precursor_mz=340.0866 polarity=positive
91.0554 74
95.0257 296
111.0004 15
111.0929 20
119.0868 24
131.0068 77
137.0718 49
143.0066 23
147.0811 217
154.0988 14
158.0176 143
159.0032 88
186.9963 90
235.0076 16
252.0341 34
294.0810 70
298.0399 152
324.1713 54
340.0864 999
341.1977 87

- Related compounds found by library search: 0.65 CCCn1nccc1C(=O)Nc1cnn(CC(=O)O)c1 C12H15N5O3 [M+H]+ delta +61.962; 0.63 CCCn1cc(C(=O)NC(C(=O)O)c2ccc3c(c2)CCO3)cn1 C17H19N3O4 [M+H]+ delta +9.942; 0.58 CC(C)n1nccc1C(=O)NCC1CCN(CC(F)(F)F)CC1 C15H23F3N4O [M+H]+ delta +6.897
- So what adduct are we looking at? [M+H]+
- Empirical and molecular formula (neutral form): C15H15ClFN3O3
- Substructure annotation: carboxylic acid; amide; benzene ring; pyrazole; aryl fluoride; aryl chloride
- Please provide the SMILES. CCCn1cc(C(=O)NC(C(=O)O)c2ccc(Cl)c(F)c2)cn1
- Instrument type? Bruker timsTOF Pro 2
- Energy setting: stepped 20/40/60 eV
- CCS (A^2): 189.8
